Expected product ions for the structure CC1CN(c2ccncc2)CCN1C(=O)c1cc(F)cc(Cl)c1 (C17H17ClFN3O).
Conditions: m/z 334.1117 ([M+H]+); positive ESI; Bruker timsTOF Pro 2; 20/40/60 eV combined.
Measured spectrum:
334.112, 100 = C17H18ClFN3O+
156.985, 23 = C7H3ClFO+
240.059, 16 = C12H12ClFNO+
128.991, 10 = C6H3ClF+
93.058, 7 = C6H7N+
135.092, 7
84.081, 6 = C5H10N+
107.061, 6 = C6H7N2+
200.028, 5 = C9H8ClFNO+
121.077, 4
79.042, 3
119.061, 2 = C7H7N2+
94.066, 2 = C6H8N+
